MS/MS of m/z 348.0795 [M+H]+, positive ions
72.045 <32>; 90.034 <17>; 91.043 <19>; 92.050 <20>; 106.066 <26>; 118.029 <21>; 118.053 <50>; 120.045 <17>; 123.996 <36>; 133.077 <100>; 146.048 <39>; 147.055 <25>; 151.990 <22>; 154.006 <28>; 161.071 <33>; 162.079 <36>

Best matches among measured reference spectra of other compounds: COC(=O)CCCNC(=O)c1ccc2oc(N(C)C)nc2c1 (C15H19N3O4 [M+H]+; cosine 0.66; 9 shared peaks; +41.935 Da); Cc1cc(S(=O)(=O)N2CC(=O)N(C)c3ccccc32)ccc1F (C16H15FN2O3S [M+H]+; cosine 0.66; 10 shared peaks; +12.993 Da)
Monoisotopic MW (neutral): 347.0707
Give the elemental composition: C13H18ClN3O4S
Major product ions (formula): 161.071 C9H9N2O+, 154.006 C7H5ClNO+, 151.990 C7H3ClNO+, 147.055 C8H7N2O+, 133.077 C8H9N2+, 118.029 C7H4NO+, 92.050 C6H6N+, 72.045 C3H6NO+
Structure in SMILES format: COC1CN(S(=O)(=O)Nc2ccc(C(=O)N(C)C)c(Cl)c2)C1
Instrument: Bruker timsTOF Pro 2
Energy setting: 60 eV
